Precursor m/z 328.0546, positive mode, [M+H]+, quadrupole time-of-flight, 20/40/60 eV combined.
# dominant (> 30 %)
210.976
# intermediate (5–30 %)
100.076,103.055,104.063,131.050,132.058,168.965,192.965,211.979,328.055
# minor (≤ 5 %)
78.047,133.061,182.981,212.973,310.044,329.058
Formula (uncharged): C14H18BrNO3. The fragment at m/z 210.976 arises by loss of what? C5H11NO2. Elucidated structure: OC1CC(O)CN(C(=O)c2cc(Br)ccc2CC)C1.
